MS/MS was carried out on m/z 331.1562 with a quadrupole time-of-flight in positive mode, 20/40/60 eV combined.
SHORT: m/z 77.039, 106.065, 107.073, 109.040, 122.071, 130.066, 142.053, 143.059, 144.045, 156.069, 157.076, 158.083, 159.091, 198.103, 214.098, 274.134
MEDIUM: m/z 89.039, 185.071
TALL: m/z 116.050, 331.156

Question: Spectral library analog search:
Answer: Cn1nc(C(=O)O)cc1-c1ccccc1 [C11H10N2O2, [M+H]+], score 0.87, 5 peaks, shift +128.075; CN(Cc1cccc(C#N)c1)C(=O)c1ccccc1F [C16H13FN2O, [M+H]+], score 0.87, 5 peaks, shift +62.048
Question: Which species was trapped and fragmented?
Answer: [M+H]+
Question: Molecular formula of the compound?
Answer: C20H18N4O
Question: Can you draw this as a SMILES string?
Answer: Cc1cc(C(=O)N(C)Cc2cccc(C#N)c2)nn1-c1ccccc1
